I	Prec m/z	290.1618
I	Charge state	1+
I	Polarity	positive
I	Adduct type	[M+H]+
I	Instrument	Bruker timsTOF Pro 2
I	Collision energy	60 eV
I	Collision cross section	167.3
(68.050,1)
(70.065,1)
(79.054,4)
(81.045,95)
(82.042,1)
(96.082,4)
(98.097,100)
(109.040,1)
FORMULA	C14H19N5O2
FRAGMENTS	98.097 C6H12N+; 96.082 C6H10N+; 81.045 C4H5N2+; 79.054 C6H7+
GROUPS	amide, pyrazole
SMILES	C1CCCCC(c2noc(C)n2)N1C(=O)Cc1ccn[nH]1
NAME	1-[2-(5-methyl-1,2,4-oxadiazol-3-yl)azepan-1-yl]-2-(1H-pyrazol-5-yl)ethan-1-one
